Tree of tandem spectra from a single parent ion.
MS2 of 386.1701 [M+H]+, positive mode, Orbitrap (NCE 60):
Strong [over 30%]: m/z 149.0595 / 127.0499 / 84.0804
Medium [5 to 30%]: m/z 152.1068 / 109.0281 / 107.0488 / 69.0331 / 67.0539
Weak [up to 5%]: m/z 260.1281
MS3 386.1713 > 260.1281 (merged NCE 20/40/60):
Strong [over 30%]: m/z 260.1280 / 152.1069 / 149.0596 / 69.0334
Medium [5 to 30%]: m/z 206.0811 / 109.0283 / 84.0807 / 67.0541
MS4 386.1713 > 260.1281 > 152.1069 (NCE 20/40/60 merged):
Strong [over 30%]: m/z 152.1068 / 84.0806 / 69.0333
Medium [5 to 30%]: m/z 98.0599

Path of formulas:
C20H24N3O5+ -(C5H6N2O2)-> C15H18NO3+ -(C6H4O2)-> C9H14NO+
Question: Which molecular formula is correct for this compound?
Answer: C20H23N3O5
Question: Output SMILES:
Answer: COc1cnc(OC2CCN(C(=O)C3Oc4ccccc4OC3C)CC2)nc1
